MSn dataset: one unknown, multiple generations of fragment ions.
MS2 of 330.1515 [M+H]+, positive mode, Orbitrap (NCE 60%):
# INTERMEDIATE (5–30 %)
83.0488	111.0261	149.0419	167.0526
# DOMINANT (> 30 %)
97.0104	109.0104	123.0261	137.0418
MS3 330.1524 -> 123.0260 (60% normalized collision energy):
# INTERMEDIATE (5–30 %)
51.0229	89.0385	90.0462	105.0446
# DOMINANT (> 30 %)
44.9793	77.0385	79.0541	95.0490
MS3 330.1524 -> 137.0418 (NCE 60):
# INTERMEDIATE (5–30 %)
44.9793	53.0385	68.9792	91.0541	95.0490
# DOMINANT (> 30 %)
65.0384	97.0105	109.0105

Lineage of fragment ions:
C19H24NO2S+ -(C12H17NO2)-> C7H7S+
C19H24NO2S+ -(C11H15NO2)-> C8H9S+
Predicted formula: C19H23NO2S
Give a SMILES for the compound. Cc1cc(C)c(NC(=O)C2(c3cccs3)CCOCC2)c(C)c1
